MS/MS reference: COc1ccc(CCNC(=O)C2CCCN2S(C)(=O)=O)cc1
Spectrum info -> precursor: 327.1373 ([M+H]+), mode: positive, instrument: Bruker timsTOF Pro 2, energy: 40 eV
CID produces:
70.0663   24 (C4H8N+)
77.0395   3 (C6H5+)
79.0551   3 (C6H7+)
103.0551   5 (C8H7+)
105.0705   20 (C8H9+)
120.0576   4 (C8H8O+)
135.0810   52 (C9H11O+)
148.0432   100 (C5H10NO2S+)
CCS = 171.1
